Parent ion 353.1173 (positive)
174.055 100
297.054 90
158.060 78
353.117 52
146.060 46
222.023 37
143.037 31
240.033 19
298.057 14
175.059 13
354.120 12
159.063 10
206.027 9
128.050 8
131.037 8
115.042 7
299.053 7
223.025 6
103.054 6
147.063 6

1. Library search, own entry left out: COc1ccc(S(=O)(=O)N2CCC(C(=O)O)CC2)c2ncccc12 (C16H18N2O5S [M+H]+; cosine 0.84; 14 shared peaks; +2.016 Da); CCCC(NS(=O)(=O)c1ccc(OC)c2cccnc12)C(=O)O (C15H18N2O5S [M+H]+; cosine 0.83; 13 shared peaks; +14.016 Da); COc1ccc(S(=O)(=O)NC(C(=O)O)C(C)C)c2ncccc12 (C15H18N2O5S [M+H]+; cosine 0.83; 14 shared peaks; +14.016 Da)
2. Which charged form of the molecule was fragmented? [M+H]+
3. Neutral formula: C16H20N2O5S
4. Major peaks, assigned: 297.054 C12H13N2O5S+; 222.023 C10H8NO3S+; 206.027 C10H8NO2S+; 158.060 C10H8NO+; 146.060 C9H8NO+; 128.050 C9H6N+; 115.042 C8H5N+
5. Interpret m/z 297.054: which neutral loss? C4H8
6. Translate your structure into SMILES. CCC(C)N(CC(=O)O)S(=O)(=O)c1ccc(OC)c2cccnc12
7. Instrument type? Bruker timsTOF Pro 2
8. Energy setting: stepped 20/40/60 eV
9. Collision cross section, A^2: 172.2
